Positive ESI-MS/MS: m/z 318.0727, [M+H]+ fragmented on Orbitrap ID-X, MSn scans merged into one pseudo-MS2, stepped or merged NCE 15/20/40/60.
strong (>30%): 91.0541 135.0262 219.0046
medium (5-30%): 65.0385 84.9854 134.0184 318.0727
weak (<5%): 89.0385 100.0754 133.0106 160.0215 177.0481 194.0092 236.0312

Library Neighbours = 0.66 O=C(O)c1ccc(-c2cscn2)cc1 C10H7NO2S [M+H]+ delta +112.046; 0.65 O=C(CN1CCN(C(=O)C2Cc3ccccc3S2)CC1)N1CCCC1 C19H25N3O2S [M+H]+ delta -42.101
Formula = C15H15N3OS2
Precursor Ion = C15H16N3OS2+
Rdbe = 10
Smiles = O=C(NC(=S)Nc1nc(-c2ccccc2)cs1)C1CCC1
Name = N-[(4-phenyl-1,3-thiazol-2-yl)carbamothioyl]cyclobutanecarboxamide
